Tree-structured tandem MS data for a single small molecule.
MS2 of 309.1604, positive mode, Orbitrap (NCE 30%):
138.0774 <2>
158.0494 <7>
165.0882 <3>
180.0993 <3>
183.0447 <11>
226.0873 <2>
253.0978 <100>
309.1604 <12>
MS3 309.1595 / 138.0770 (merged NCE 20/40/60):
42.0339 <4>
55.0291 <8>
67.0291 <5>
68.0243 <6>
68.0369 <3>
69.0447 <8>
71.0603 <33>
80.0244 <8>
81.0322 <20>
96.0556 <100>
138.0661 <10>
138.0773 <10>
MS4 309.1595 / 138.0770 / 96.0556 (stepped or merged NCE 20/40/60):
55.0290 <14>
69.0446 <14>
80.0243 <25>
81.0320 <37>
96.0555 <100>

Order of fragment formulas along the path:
C12H21N8S+, minus C7H13N3S gives C5H8N5+, minus CH2N2 gives C4H6N3+
Question: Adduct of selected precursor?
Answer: [M+H]+
Question: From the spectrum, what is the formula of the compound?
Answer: C12H20N8S
Question: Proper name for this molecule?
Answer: N2-TERT-BUTYL-N4-ETHYL-6-[3-(METHYLSULFANYL)-1H-1,2,4-TRIAZOL-1-YL]-1,3,5-TRIAZINE-2,4-DIAMINE
Question: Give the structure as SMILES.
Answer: CCNc1nc(NC(C)(C)C)nc(-n2cnc(SC)n2)n1
